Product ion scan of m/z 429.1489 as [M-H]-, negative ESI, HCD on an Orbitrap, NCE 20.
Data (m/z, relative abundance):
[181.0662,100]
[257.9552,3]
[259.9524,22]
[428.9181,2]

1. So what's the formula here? C22H26N2O5S
2. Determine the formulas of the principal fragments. 181.0662 C13H9O-
3. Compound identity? N-[(1-methanesulfonyl-4-methoxypiperidin-4-yl)methyl]-9H-xanthene-9-carboxamide
4. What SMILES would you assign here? c1ccc2c(c1)Oc1ccccc1C2C(=O)NCC1(OC)CCN(S(C)(=O)=O)CC1
